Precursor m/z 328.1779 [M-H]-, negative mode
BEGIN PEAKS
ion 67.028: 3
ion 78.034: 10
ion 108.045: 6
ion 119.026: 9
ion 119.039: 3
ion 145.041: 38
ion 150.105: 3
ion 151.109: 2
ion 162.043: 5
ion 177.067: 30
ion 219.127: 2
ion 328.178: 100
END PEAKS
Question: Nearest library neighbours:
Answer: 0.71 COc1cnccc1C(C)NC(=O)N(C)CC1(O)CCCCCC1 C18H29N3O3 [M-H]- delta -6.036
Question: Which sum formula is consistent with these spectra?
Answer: C17H23N5O2
Question: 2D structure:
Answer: COc1cnccc1C(C)NC(=O)N1CCC(n2ccnc2)CC1
Question: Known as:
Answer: 4-(1H-imidazol-1-yl)-N-[1-(3-methoxypyridin-4-yl)ethyl]piperidine-1-carboxamide
Question: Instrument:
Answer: Bruker timsTOF Pro 2
Question: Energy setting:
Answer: 20/40/60 eV combined
Question: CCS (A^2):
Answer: 194.5
